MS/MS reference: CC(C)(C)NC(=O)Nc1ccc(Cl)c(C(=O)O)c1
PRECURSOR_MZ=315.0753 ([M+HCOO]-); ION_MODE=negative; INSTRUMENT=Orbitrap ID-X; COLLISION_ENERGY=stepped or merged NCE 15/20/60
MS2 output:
269.069 72 C12H14ClN2O3-
225.079 100 C11H14ClN2O-
126.011 6 C6H5ClN-
